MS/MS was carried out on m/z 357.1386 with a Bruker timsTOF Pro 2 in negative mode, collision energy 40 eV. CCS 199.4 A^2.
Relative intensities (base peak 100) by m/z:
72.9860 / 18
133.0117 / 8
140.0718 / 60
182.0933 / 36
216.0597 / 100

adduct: [M-H]-
candidate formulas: C18H22N4O2S (-1.3 ppm), C9H24FN8O2PS (-1.6 ppm), C17H26O6S (+2.4 ppm); 78 CHNOPSFCl formulas within 10 ppm
formula: C18H22N4O2S
smiles: CC(C)(C)C(=O)NCC(=O)Nc1nnc(C2(c3ccccc3)CC2)s1
name: 2,2-dimethyl-N-({[5-(1-phenylcyclopropyl)-1,3,4-thiadiazol-2-yl]carbamoyl}methyl)propanamide
